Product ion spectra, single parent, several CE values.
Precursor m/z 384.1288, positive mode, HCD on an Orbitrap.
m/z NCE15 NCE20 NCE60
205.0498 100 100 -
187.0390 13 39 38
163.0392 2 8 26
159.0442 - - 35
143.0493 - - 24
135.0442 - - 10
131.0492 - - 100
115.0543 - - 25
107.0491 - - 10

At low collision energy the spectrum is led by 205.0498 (C11H9O4+); at high energy, 131.0492 (C9H7O+) takes over.
Adduct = [M+NH4]+
Fragments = 205.0498 C11H9O4+; 187.0390 C11H7O3+; 163.0392 C9H7O3+; 159.0442 C10H7O2+; 143.0493 C10H7O+; 135.0442 C8H7O2+; 131.0492 C9H7O+; 115.0543 C9H7+
Formula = C17H18O9
Smiles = O=C(O)C=Cc1ccc2occc2c1OC1OC(CO)C(O)C(O)C1O
